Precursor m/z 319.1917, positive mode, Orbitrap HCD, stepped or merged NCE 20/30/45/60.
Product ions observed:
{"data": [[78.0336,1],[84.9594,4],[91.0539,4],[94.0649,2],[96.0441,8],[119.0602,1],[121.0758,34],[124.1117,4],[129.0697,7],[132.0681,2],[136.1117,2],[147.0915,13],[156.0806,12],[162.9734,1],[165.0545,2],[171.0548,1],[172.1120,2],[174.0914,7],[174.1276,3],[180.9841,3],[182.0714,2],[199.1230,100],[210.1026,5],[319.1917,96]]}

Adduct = [M+H]+
Formula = C20H22N4
Smiles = Cc1ccc2cc(C)c(N3CCN(c4ccccn4)CC3)nc2c1
Name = 3,7-dimethyl-2-[4-(2-pyridinyl)-1-piperazinyl]quinoline
